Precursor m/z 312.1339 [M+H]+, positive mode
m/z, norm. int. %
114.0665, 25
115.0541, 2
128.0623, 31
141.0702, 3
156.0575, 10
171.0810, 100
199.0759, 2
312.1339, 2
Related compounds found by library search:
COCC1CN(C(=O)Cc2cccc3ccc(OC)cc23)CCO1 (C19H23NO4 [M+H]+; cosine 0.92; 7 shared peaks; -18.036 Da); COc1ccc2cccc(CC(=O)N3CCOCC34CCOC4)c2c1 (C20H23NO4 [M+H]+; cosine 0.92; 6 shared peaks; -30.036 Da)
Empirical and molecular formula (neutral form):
C17H17N3O3
Annotated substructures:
amide, methoxy, benzene ring
Give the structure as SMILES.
C(C)(NC(=O)Cc1cccc2ccc(OC)cc12)c1ncon1
MS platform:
Bruker timsTOF Pro 2
Collision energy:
20/40/60 eV combined
CCS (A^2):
168.5
